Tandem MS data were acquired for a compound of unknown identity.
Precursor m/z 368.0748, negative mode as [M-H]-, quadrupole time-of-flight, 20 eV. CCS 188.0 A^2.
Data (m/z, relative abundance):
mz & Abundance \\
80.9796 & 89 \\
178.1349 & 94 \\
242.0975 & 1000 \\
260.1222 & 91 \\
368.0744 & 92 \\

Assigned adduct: [M-H]-. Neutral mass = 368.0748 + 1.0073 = 369.0821 Da.
Within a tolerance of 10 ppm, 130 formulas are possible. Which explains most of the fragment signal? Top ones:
C14H19Cl2F2N3O2 -0.4 ppm, 100%
C15H19N3O4S2 +1.0 ppm, 100%
C10H17ClF5N5S +2.0 ppm, 100%
Tie-break: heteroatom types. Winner C15H19N3O4S2 (+1.0 ppm, RDBE 8); runner-up C14H19Cl2F2N3O2 needs more element kinds.
Assigned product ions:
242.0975 C10H16N3O2S-, loss of C5H2O2S
178.1349 C10H16N3-, loss of C5H2O4S2
80.9796 C4HS-, loss of C11H17N3O4S
Substructures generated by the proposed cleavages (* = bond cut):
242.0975 *S(=O)(=O)Nc1cnn(CC(C)C)c1C1CC1
178.1349 *Nc1cnn(CC(C)C)c1C1CC1
80.9796 *c1csc(*)c1
What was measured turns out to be CC(C)Cn1ncc(NS(=O)(=O)c2cc(C(=O)O)cs2)c1C1CC1, i.e. C15H19N3O4S2.
